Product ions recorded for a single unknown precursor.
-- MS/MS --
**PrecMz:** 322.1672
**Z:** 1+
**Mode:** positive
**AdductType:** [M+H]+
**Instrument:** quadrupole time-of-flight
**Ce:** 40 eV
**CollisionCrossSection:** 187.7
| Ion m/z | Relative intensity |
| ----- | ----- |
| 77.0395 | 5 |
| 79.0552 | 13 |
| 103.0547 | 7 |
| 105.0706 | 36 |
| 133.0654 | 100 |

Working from [M+H]+: M = 322.1672 - 1.0073 = 321.1599 Da.
25 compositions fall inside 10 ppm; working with C18H19N5O (+3.0 ppm; RDBE 12).
Fragments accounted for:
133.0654 C9H9O+, loss of C9H11N5
105.0706 C8H9+, loss of C10H11N5O
103.0547 C8H7+, loss of C10H13N5O
79.0552 C6H7+, loss of C12H13N5O
77.0395 C6H5+, loss of C12H15N5O; phenyl
Fragment-to-structure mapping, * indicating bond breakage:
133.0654 *C(=O)c1ccc(CC)cc1
105.0706 *c1ccc(CC)cc1
103.0547 *c1ccc(CC)cc1
79.0552 *c1ccc(*)cc1
Pretty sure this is n1cc(N2CCN(C(=O)c3ccc(CC)cc3)CC2)ncc1C#N - formula checks out as C18H19N5O.
